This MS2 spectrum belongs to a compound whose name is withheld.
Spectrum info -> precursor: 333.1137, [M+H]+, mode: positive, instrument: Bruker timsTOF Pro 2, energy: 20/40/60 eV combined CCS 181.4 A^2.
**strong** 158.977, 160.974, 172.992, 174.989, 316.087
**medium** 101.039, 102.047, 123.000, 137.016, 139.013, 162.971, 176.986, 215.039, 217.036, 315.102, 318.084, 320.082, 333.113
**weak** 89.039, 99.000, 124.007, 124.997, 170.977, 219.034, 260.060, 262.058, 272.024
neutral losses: H3N (ammonia) to 316.087; H2O (water) to 315.102
formula: C15H22Cl2N2O2
smiles: CCC(CC)(C(=O)NCC(O)CN)c1ccc(Cl)c(Cl)c1
